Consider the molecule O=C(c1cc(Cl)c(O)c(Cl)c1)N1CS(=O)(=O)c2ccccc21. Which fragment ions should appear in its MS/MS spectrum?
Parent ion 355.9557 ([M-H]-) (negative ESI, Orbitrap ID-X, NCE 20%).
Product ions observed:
LARGE [>30%]: 159.9480,203.9376,355.9545
MEDIUM [5-30%]: 168.0116
SMALL [<5%]: 175.9428,188.9506,325.9440
